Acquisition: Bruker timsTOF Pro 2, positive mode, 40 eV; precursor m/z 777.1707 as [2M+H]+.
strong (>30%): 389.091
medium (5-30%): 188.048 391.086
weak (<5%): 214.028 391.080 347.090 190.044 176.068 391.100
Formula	C15H15F3N4O3S
Fragments	188.048 C6H10N3O2S+
Smiles	c1(C(F)(F)F)cccc(CNC(=O)Nc2ccc(S(=O)(=O)NC)cn2)c1
